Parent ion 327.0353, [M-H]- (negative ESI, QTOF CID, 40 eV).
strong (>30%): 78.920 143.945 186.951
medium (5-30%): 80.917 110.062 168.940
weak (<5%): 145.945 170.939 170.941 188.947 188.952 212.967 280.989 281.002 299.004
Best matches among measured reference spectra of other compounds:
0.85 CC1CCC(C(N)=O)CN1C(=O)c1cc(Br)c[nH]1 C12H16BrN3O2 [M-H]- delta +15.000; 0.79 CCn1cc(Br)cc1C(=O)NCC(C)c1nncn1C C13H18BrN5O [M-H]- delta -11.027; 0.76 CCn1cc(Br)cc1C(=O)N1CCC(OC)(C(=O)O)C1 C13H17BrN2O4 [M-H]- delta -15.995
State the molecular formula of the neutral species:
C13H17BrN2O3
Annotated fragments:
186.951 C5H4BrN2O-; 143.945 C4H3BrN-; 78.920 Br-
Can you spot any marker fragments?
78.920 = bromide
Which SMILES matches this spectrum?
CCOC(=O)C1CCCN(C(=O)c2cc(Br)c[nH]2)C1
